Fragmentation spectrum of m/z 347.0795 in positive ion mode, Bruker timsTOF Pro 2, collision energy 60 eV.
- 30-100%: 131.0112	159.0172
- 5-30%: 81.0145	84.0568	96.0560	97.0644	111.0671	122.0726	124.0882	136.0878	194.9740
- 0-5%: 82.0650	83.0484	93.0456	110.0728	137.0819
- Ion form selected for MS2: [M+H]+
- Formula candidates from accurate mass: C13H13F3N4O2S (+3.2 ppm), C15H20ClO5P (-4.2 ppm), C18H16ClFN2S (+4.5 ppm), C13H19N2O5PS (-8.7 ppm), C20H17Cl2F (+8.9 ppm); 113 CHNOPSFCl formulas within 10 ppm
- Formula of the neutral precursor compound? C13H13F3N4O2S
- Ion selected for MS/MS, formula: C13H14F3N4O2S+
- How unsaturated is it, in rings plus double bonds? 8
- Output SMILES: Cc1nnc(CNS(=O)(=O)c2cc(F)c(F)c(F)c2)n1C1CC1
- Name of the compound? N-[(4-cyclopropyl-5-methyl-4H-1,2,4-triazol-3-yl)methyl]-3,4,5-trifluorobenzene-1-sulfonamide
